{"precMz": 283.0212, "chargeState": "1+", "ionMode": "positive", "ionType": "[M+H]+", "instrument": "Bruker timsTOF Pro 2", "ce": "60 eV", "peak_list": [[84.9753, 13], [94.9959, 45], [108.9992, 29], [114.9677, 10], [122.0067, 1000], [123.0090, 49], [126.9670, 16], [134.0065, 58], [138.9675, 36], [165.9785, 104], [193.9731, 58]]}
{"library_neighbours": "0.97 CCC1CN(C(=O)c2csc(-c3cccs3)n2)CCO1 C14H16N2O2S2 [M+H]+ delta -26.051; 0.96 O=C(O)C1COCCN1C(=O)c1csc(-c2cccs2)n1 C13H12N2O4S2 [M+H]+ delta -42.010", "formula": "C11H10N2O3S2", "fragments": "193.9731 C8H4NOS2+, 165.9785 C7H4NS2+", "groups": "ester, amide, methoxy, thiophene, thiazole", "smiles": "O=C(CNC(=O)c1csc(-c2cccs2)n1)OC"}
